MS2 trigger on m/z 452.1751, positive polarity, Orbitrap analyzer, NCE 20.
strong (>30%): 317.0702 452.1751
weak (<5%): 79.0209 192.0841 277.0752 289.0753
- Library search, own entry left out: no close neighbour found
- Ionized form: [M+H]+
- Candidate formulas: C23H25N5O3S (0.0 ppm), C24H31Cl2NO3 (-0.6 ppm), C15H35ClN3O6PS (+1.2 ppm); 101 CHNOPSFCl formulas within 5 ppm
- Which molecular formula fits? C23H25N5O3S
- Peak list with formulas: 317.0702 C14H13N4O3S+, 289.0753 C13H13N4O2S+, 192.0841 C11H14NS+
- Which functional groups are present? amide, methoxy, thioether, benzene ring, pyrimidine
- Assigned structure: CCN(C(=O)CSc1nc2cc(OC)c(OC)cc2c2nc(C)nn12)c1cccc(C)c1
